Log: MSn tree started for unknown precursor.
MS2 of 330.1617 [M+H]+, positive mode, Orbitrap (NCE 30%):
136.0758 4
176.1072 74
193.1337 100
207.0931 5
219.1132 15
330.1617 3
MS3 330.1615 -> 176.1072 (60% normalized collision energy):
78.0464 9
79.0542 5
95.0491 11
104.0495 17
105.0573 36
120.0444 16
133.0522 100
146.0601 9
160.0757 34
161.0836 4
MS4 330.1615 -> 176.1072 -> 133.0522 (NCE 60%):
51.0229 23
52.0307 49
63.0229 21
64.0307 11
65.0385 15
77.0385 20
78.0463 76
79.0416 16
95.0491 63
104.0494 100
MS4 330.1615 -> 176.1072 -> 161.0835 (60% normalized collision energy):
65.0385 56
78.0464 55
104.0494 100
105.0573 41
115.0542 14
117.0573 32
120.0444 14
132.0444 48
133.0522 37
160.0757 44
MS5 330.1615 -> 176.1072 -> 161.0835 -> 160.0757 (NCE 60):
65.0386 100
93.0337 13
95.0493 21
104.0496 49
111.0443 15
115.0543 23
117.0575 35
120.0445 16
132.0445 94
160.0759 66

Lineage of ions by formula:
C18H21FN3O2+ -(C7H7FN2O)-> C11H14NO+ -(C3H7)-> C8H7NO+
C18H21FN3O2+ -(C7H7FN2O)-> C11H14NO+ -(CH3)-> C10H11NO+ -(H)-> C10H10NO+
formula	C18H20FN3O2
smiles	COc1ccccc1N1CCC(NC(=O)Nc2cccc(F)c2)C1
